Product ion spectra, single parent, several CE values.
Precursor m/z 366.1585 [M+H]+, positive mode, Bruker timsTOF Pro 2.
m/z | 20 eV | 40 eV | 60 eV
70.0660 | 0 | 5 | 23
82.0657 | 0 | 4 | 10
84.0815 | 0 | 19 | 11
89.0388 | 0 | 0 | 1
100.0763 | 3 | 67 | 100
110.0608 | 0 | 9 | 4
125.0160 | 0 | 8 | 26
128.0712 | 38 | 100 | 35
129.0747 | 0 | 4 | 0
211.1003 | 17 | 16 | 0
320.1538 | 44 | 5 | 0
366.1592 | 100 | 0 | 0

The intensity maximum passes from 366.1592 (C18H25ClN3O3+) at low energy to 100.0763 (C5H10NO+) at high energy.
Fragments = 320.1538 C17H23ClN3O+; 211.1003 C11H16ClN2+; 128.0712 C6H10NO2+; 125.0160 C7H6Cl+; 100.0763 C5H10NO+; 84.0815 C5H10N+; 82.0657 C5H8N+; 70.0660 C4H8N+
Formula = C18H24ClN3O3
Smiles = N1(Cc2cccc(Cl)c2)CCN(C(=O)CN2CCCC2C(=O)O)CC1
